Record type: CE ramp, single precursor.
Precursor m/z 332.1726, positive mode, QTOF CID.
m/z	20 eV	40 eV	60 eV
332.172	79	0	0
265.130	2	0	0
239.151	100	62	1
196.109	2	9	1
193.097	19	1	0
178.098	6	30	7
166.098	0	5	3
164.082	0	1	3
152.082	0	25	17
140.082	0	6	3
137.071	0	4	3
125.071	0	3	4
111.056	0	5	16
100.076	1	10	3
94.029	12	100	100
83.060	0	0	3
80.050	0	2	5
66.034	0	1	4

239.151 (C11H19N4O2+) dominates at low energy and 94.029 (C5H4NO+) at high energy.
adduct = [M+H]+
fragments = 239.151 C11H19N4O2+; 193.097 C10H13N2O2+; 178.098 C9H12N3O+; 152.082 C7H10N3O+; 111.056 C5H7N2O+; 100.076 C5H10NO+; 94.029 C5H4NO+
formula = C16H21N5O3
smiles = CN(CC1CN(C(=O)c2cc[nH]c2)CCO1)c1nccn(C)c1=O
